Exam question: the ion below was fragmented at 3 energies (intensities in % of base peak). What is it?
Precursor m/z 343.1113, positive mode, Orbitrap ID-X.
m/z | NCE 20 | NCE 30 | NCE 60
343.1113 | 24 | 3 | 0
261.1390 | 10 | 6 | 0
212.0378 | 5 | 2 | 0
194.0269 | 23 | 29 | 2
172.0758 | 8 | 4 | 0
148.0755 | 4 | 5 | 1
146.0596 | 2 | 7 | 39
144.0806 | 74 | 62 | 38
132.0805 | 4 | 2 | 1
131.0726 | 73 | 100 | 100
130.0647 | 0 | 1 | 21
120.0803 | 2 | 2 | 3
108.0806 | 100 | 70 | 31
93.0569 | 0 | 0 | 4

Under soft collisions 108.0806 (C7H10N+) leads; under hard collisions 131.0726 (C9H9N+) leads.
{"adduct": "[M+H]+", "fragments": "194.0269 C9H8NO2S+; 146.0596 C9H8NO+; 131.0726 C9H9N+; 130.0647 C9H8N+; 108.0806 C7H10N+", "formula": "C18H18N2O3S", "smiles": "Cc1ccc(NC(=O)CS(=O)(=O)c2cn(C)c3ccccc23)cc1"}
